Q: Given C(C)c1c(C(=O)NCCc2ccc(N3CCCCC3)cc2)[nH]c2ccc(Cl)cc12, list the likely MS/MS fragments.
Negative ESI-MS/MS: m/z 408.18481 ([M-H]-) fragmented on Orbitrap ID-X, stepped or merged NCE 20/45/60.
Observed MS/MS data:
41.99821:6[CNO-] 163.01923:7 178.04260:65[C10H9ClN-] 221.04812:25[C11H10ClN2O-] 408.18306:100[C24H27ClN3O-]
